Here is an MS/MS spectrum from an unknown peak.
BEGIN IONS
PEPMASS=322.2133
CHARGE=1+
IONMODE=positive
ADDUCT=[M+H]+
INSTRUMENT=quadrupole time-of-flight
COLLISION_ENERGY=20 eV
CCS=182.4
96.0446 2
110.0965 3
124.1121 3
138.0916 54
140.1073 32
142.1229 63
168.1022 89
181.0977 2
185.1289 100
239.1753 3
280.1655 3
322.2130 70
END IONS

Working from [M+H]+: M = 322.2133 - 1.0073 = 321.2060 Da.
Formula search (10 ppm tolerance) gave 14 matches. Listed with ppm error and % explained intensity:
C10H27N9OS +0.3 ppm, 99%
C17H27N3O3 +2.4 ppm, 100%
C11H28N7O2P +5.6 ppm, 100%
C10H24FN9O2 +7.2 ppm, 100%
Equal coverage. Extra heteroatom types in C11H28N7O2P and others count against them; C17H27N3O3 stands (+2.4 ppm, RDBE 6).
Interpretation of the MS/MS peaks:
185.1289 C9H17N2O2+, loss of C8H11NO
168.1022 C9H14NO2+, loss of C8H14N2O
142.1229 C8H16NO+, loss of C9H12N2O2
140.1073 C8H14NO+, loss of C9H14N2O2
138.0916 C8H12NO+, loss of C9H16N2O2
124.1121 C8H14N+, loss of C9H14N2O3
Candidate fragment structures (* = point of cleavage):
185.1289 *NC(=O)N1CCCC1C1CCCO1
168.1022 *C(=O)N1CCCC1C1CCCO1
142.1229 *N1CCCC1C1CCCO1
140.1073 *N1CCCC1C1CCCO1
The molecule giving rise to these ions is CC1CC1N1CC(NC(=O)N2CCCC2C2CCCO2)CC1=O (C17H27N3O3).
